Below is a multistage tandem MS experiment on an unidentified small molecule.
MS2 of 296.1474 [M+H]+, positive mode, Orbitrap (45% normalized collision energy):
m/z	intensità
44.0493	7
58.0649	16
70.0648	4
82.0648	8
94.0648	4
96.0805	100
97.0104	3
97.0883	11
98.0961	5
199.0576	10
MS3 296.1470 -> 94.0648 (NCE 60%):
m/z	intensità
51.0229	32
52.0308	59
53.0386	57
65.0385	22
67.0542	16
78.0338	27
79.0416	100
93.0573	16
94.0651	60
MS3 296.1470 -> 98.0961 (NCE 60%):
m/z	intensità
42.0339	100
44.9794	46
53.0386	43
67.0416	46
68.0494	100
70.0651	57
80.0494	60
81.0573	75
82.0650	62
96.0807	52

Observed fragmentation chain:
C19H22NS+ -(C13H14S)-> C6H8N+
C19H22NS+ -(C13H10S)-> C6H12N+
Empirical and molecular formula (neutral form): C19H21NS
Canonical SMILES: c1cccc2c1C(=C1CCN(C)CC1)c1ccsc1CC2
Name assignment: Pizotifen
